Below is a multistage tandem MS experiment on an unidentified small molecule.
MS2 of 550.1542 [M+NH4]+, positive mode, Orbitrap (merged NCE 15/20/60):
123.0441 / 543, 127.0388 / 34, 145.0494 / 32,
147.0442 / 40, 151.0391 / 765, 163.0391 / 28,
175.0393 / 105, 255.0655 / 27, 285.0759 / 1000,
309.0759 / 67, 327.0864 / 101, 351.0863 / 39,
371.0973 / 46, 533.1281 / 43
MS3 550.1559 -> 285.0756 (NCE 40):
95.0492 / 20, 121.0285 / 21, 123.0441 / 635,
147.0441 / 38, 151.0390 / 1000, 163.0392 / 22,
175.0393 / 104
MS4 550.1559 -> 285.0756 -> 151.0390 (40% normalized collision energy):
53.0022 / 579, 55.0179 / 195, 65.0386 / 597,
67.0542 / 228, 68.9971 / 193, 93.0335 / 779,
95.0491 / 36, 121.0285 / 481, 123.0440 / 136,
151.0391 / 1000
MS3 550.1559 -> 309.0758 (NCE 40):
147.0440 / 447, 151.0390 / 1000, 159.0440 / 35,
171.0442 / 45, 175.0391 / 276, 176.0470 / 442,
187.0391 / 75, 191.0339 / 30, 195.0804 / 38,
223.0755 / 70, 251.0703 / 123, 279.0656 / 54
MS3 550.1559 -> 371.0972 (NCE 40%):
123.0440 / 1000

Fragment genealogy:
C25H28NO13+ -(C9H15NO8)-> C16H13O5+ -(C8H6O2)-> C8H7O3+
C25H28NO13+ -(C7H15NO8)-> C18H13O5+
C25H28NO13+ -(C9H9NO3)-> C16H19O10+
So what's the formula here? C25H24O13. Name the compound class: Furanoisoflavonoids. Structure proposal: O=C(O)CC(=O)OCC1OC(Oc2ccc3c(c2)OCC2c4cc5c(cc4OC32)OCO5)C(O)C(O)C1O.
